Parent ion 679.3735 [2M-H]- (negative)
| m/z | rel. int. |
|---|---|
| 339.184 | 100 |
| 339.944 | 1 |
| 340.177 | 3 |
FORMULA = C19H24N4O2
FRAGMENTS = 339.184 C19H23N4O2-
RDBE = 10
INSTRUMENT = Bruker timsTOF Pro 2
COLLISION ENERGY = 20/40/60 eV combined
CCS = 260.9
